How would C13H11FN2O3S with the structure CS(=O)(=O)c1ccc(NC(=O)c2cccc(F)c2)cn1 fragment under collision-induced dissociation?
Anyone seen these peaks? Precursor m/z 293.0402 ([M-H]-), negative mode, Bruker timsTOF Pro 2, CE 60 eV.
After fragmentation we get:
65.014=9
75.022=15
78.986=3
89.013=7
90.021=5
91.030=100
95.028=6
118.018=7
119.023=17
119.027=3
134.040=17
134.044=6
135.023=12
185.051=54
213.046=22
213.053=4
